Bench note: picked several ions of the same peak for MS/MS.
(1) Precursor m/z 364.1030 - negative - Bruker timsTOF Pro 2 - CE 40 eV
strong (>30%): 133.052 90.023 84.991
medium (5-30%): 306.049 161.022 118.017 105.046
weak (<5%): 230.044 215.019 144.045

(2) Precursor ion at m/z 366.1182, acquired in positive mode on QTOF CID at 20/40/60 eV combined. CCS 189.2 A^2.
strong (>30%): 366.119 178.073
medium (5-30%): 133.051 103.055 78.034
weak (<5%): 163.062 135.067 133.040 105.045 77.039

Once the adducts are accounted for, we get 365.1103 from 364.1030 as [M-H]-, 365.1109 from 366.1182 as [M+H]+.
- MolecularFormula: C16H14F3N5O2
- Product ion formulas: from the [M-H]- precursor, 161.022 C7H4F3O-, 133.052 C6H5N4-, 84.991 CF3O-
- SMILES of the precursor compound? CC(NC(=O)c1cnc2c(c1)nnn2C)c1ccc(OC(F)(F)F)cc1
- Compound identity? 3-methyl-N-{1-[4-(trifluoromethoxy)phenyl]ethyl}-3H-[1,2,3]triazolo[4,5-b]pyridine-6-carboxamide
